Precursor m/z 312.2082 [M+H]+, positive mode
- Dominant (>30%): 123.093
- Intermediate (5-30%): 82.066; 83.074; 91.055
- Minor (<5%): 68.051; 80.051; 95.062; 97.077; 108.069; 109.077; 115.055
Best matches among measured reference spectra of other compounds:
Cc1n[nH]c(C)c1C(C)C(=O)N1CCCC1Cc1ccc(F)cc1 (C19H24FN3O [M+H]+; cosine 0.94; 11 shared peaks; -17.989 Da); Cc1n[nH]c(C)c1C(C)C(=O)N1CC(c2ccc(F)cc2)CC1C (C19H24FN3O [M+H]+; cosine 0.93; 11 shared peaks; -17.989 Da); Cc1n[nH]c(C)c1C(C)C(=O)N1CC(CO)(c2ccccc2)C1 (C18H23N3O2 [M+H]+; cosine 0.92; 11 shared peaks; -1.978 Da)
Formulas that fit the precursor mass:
C9H26FN9S (-2.1 ppm), C19H25N3O (+3.7 ppm), C15H31ClFNO2 (-5.8 ppm), C11H29N5O3S (+5.8 ppm); 14 CHNOPSFCl formulas within 10 ppm
MolecularFormula:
C19H25N3O
Main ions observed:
123.093 C7H11N2+, 83.074 C5H9N+, 82.066 C5H8N+
What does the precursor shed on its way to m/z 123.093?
C12H15NO
Substructure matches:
amide, benzene ring, pyrazole
What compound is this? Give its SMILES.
CCC1(c2ccccc2)CN(C(=O)C(C)c2c(C)n[nH]c2C)C1
Instrument:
Bruker timsTOF Pro 2
CE:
60 eV
